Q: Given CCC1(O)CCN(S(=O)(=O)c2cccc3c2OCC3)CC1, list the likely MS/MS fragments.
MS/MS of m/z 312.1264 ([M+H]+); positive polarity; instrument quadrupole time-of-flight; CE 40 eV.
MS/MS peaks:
{"MZ": [119.0495,91.0548,183.0115,135.0445,82.0657,96.0815,107.0499,110.0970],
 "h": [100,89,83,31,16,5,4,4]}
